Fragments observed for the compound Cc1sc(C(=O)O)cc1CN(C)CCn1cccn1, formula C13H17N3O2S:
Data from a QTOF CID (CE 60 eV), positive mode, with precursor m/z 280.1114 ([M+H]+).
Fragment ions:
65.0397(16)  67.0551(18)  77.0393(72)  78.0469(39)  85.0115(34)
99.0269(17)  109.0111(100)  111.0268(50)  127.0218(80)  137.0062(43)
155.0168(95)
Ion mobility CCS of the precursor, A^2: 162.1
